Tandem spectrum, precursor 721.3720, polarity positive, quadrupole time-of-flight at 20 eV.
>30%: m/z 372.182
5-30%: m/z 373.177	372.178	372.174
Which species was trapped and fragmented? [2M+Na]+. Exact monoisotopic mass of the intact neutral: 349.1903. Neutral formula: C20H23N5O. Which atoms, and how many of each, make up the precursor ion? C40H46N10NaO2+. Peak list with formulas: 372.178 C20H23N5NaO+.
